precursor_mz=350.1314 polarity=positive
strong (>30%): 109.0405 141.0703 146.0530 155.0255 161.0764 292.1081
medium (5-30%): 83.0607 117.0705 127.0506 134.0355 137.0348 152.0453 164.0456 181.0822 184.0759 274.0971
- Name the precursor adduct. [M+H]+
- Provide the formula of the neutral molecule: C17H17F2N3O3
- Which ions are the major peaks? 292.1081 C17H14N3O2+; 161.0764 C11H10F+; 141.0703 C11H9+
- What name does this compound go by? 5-{[(3,3-difluoro-1-phenylcyclobutyl)methyl]carbamoyl}-1-methyl-1H-pyrazole-4-carboxylic acid
- Elucidated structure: Cn1ncc(C(=O)O)c1C(=O)NCC1(c2ccccc2)CC(F)(F)C1
- MS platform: Bruker timsTOF Pro 2
- Collision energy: 40 eV
- CCS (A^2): 176.4
